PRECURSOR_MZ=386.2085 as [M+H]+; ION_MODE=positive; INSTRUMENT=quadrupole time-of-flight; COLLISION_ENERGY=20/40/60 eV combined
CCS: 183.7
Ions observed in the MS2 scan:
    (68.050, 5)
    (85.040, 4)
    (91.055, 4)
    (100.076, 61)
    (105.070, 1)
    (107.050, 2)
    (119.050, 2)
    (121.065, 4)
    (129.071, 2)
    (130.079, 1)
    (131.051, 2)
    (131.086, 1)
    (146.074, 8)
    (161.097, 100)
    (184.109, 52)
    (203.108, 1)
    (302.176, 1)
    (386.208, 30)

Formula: C21H27N3O4
Rdbe: 10
Groups: amide, methoxy, benzene ring, pyrrolidine
Smiles: COc1ccc2c(c1)CCCC2CC(=O)N1CC(OC)CC1c1nnc(C)o1
